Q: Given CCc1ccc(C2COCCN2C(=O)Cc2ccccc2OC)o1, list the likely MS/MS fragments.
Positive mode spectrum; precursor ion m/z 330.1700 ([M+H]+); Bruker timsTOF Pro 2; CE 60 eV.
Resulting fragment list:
over 30% | 91.055,121.065
5 to 30% | 86.061,93.070
up to 5% | 77.039,133.053,146.060,177.078
